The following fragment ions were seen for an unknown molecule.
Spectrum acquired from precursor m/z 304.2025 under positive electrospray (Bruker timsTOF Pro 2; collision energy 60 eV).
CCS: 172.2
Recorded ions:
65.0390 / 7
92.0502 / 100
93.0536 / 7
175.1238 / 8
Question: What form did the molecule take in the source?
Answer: [M+H]+
Question: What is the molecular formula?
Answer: C17H25N3O2
Question: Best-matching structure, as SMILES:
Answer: O=C(C1CCCCN1Cc1cccnc1)N1CCCC(O)C1
